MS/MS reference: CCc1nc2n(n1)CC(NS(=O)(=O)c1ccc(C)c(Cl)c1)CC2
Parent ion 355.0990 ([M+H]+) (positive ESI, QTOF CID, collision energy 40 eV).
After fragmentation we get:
95.0609 7 C5H7N2+
111.0799 100
124.0878 73 C6H10N3+
125.0160 44 C7H6Cl+
135.0797 4
136.0877 6 C7H10N3+
137.0877 13
138.1036 33 C7H12N3+
148.0880 13
150.1032 100 C8H12N3+
151.1021 15
153.0225 8 C5H5N4S+
165.1146 11
166.1222 18
188.9778 22 C7H6ClO2S+
355.0996 79 C15H20ClN4O2S+
Collision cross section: 183.4
